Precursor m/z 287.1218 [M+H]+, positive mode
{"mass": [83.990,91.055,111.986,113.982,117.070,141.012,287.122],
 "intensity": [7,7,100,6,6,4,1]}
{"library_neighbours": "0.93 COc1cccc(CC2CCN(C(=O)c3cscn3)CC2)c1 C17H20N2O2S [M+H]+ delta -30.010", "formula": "C16H18N2OS", "fragments": "141.012 C5H5N2OS+, 117.070 C9H9+, 111.986 C4H2NOS+, 91.055 C7H7+, 83.990 C3H2NS+", "groups": "amide; benzene ring; piperidine; thiazole", "name": "3-methyl-4-phenyl-1-(1,3-thiazole-4-carbonyl)piperidine", "smiles": "CC1CN(C(=O)c2cscn2)CCC1c1ccccc1", "instrument": "Bruker timsTOF Pro 2", "collision_energy": "40 eV", "ccs": "163.9"}
